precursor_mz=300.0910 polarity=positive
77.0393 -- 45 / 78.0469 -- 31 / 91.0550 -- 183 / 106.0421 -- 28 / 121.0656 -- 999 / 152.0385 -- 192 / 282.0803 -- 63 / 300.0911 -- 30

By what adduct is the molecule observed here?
[M+H]+
Candidate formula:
C13H17NO5S
Known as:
N-[(3S,4S)-4-hydroxy-1,1-dioxo-1lambda6-thiolan-3-yl]-2-(3-methoxyphenyl)acetamide
Q: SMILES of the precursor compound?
COc1cccc(CC(=O)NC2CS(=O)(=O)CC2O)c1
MS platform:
Bruker timsTOF Pro 2
CE:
20/40/60 eV combined
Collision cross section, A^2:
169.7
